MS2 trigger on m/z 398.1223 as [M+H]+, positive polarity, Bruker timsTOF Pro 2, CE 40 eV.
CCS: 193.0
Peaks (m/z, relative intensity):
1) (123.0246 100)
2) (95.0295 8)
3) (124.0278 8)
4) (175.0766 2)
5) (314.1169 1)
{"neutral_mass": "397.1148", "candidate_formulas": "C22H20FNO3S (+0.6 ppm), C14H24FN3O5S2 (+2.2 ppm), C10H23F3N5O4PS (-2.6 ppm), C14H27ClF3NO2S2 (+6.6 ppm), C14H21F2N3O6S (+7.8 ppm); 159 CHNOPSFCl formulas within 10 ppm", "formula": "C22H20FNO3S", "groups": "amide; methoxy; benzene ring; thiophene; aryl fluoride", "smiles": "COc1cc2c(cc1OC)C(c1cccs1)N(C(=O)c1ccc(F)cc1)CC2"}
